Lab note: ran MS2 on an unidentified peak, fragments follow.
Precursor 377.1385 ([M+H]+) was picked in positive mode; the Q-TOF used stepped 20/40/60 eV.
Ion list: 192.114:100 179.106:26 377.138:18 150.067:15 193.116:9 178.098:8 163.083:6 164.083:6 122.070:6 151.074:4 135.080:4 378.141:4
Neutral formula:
C18H21ClN4O3
State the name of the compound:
N-(5-chloro-2-methoxyphenyl)-2-{2-ethyl-3-oxo-2H,3H,5H,6H,7H,8H-pyrido[4,3-c]pyridazin-6-yl}acetamide
Resolved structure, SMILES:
CCn1nc2c(cc1=O)CN(CC(=O)Nc1cc(Cl)ccc1OC)CC2
